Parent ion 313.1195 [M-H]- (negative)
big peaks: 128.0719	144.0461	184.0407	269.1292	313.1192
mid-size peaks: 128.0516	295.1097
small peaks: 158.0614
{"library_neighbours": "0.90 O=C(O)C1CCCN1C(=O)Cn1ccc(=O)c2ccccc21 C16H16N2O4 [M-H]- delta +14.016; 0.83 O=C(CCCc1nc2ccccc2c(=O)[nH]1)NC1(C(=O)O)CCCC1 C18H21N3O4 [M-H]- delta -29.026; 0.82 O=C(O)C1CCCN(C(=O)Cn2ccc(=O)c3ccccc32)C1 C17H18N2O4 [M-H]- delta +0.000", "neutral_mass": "314.1267", "formula": "C17H18N2O4", "precursor_ion": "C17H17N2O4-", "fragments": "184.0407 C11H6NO2-; 144.0461 C9H6NO-; 128.0719 C6H10NO2-", "rdbe": "10", "groups": "carboxylic acid; amide; benzene ring; pyridine; piperidine", "smiles": "O=C(O)C1CCCCN1C(=O)Cn1ccc(=O)c2ccccc21", "instrument": "Bruker timsTOF Pro 2", "collision_energy": "stepped 20/40/60 eV", "ccs": "175.8"}
